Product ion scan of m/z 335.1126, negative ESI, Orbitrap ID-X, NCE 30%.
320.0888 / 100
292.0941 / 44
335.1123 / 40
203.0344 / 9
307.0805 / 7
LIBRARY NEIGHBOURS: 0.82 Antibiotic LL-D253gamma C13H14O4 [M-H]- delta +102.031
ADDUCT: [M-H]-
FORMULA: C17H20O7
FRAGMENTS: 320.0888 C16H16O7-, 292.0941 C15H16O6-, 203.0344 C11H7O4-
NEUTRAL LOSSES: CH3 (a methyl radical) to 320.0888
GROUPS: aldehyde, phenol, methoxy, benzene ring
SMILES: COCCOCCc1c(C)c2cc(OC)c(O)c(C=O)c2oc1=O
